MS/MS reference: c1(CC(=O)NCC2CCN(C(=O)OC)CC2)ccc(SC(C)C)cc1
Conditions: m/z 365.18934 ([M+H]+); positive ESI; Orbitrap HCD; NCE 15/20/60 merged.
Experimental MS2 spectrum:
81.06942/2 = C6H9+, 98.09604/7 = C6H12N+, 123.02590/62 = C7H7S+, 141.10197/30 = C7H13N2O+, 151.02095/7 = C8H7OS+, 156.10156/15 = C8H14NO2+, 165.07302/24 = C10H13S+, 173.12844/2 = C8H17N2O2+, 279.15262/4 = C15H23N2OS+, 291.11613/3 = C15H19N2O2S+, 333.16259/100 = C18H25N2O2S+, 365.18836/19 = C19H29N2O3S+
